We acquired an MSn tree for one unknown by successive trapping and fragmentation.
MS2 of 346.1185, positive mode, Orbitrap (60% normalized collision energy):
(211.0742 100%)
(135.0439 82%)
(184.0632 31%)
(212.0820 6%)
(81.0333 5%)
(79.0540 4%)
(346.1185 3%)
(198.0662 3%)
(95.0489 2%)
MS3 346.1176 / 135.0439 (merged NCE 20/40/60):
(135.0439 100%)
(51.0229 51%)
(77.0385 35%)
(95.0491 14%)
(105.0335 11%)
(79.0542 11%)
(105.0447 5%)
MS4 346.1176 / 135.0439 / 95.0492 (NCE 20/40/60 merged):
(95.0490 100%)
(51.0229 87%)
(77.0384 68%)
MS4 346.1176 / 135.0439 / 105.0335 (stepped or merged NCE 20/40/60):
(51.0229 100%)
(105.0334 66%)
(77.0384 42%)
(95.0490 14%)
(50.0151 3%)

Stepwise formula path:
C20H16N3O3+, minus C12H9N3O gives C8H7O2+, minus C2O gives C6H7O+
C20H16N3O3+, minus C12H9N3O gives C8H7O2+, minus CH2O gives C7H5O+
Adduct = [M+H]+
Formula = C20H15N3O3
Smiles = c1cnc2nc(-c3ccc(NCc4ccc5c(c4)OCO5)cc3)oc2c1
